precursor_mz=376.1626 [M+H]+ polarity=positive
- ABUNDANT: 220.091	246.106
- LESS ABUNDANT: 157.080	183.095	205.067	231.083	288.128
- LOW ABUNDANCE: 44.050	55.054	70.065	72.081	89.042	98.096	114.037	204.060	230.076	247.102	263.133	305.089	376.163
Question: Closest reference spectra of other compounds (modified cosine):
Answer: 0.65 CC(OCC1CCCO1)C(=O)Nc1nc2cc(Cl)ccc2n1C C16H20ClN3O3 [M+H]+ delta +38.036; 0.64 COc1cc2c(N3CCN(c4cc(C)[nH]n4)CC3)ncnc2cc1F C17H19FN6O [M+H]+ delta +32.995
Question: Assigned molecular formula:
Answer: C18H25N5S2
Question: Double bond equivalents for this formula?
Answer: 9
Question: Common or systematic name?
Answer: MI-3
Question: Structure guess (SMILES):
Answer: CC(C)c1cc2c(N3CCN(C4=NCC(C)(C)S4)CC3)ncnc2s1
Question: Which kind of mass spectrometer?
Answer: Orbitrap ID-X
Question: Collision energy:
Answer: NCE 45%
